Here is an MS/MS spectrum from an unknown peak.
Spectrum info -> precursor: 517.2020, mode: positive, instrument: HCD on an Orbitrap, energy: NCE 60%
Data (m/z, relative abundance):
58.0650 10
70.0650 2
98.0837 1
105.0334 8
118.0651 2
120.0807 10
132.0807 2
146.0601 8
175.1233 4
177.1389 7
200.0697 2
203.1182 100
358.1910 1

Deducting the [M+H]+ adduct from the precursor gives 517.2020 - 1.0073 = 516.1947 Da.
At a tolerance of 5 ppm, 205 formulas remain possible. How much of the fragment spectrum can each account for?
C25H22F2N10O +0.2 ppm, 100%
C35H24N4O -0.6 ppm, 100%
C27H28N6O3S +0.7 ppm, 100%
Explained-intensity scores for C27H28N6O3S and C35H24N4O are indistinguishable; the molecular formula is C27H28N6O3S (+0.7 ppm, RDBE 17).
Consistent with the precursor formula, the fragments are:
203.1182 C12H15N2O+, loss of C15H14N4O2S
177.1389 C11H17N2+, loss of C16H12N4O3S
175.1233 C11H15N2+, loss of C16H14N4O3S
146.0601 C9H8NO+, loss of C18H21N5O2S
120.0807 C8H10N+, loss of C19H19N5O3S
105.0334 C7H5O+, loss of C20H24N6O2S; benzoyl
58.0650 C3H8N+, loss of C24H21N5O3S
Substructures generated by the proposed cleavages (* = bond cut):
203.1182 *C(=O)c1ccc(N2CCN(C)CC2)cc1
177.1389 *c1ccc(N2CCN(C)CC2)cc1
175.1233 *c1ccc(N2CCN(C)CC2)cc1
105.0334 *C(=O)c1ccc(*)cc1
Solution: bpr1j-097 (C27H28N6O3S), SMILES c1cc(C(=O)Nc2cc(-c3cccc(NS(=O)(=O)c4ccccc4)c3)[nH]n2)ccc1N1CCN(C)CC1.
